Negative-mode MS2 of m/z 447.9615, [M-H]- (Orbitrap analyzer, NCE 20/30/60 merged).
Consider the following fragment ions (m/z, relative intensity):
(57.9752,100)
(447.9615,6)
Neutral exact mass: 448.9705
Which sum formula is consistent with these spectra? C16H11ClF3N3OS3
Can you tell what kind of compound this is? Thioethers / Aryl thioethers
Give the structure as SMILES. C1(=O)NC(=S)SC1=Cc1c(C(F)(F)F)nn(C)c1SCc1ccc(Cl)cc1
Putative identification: ADAMTS-5 inhibitor
